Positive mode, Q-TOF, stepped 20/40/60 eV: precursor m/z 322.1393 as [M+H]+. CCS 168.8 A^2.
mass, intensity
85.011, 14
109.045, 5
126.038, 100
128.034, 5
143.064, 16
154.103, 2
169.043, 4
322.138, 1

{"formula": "C16H20FN3OS", "fragments": "143.064 C6H11N2S+, 126.038 C6H8NS+, 109.045 C7H6F+", "diagnostic_ions": "109.045 = fluorobenzyl", "smiles": "Cc1nc(C(C)NC(=O)NCCCc2cccc(F)c2)cs1", "name": "1-[3-(3-fluorophenyl)propyl]-3-[1-(2-methyl-1,3-thiazol-4-yl)ethyl]urea"}
